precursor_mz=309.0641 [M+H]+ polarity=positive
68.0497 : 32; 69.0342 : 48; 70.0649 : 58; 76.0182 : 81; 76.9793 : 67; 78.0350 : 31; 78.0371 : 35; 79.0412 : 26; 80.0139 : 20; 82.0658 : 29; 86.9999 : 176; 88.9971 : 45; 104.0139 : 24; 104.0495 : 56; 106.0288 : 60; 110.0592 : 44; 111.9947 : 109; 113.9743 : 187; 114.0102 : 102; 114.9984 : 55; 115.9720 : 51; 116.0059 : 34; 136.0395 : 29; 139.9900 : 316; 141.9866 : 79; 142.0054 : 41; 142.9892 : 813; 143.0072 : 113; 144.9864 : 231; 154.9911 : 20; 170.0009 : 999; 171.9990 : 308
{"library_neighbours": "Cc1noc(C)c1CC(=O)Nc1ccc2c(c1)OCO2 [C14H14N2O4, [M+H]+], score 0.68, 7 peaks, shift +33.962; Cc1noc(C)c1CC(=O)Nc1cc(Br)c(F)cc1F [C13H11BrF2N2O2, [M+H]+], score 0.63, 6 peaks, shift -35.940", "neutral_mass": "308.0564", "formula": "C14H13ClN2O4", "fragments": "170.0009 C7H5ClNO2+; 142.9892 C6H4ClO2+; 139.9900 C6H3ClNO+; 114.0102 C5H5ClN+; 111.9947 C5H3ClN+; 106.0288 C6H4NO+; 76.0182 C5H2N+; 70.0649 C4H8N+", "smiles": "Cc1noc(C)c1CC(=O)Nc1cc2c(cc1Cl)OCO2", "name": "N-(6-chloro-1,3-dioxaindan-5-yl)-2-(3,5-dimethyl-1,2-oxazol-4-yl)acetamide", "instrument": "Bruker timsTOF Pro 2", "collision_energy": "60 eV", "ccs": "172.6"}
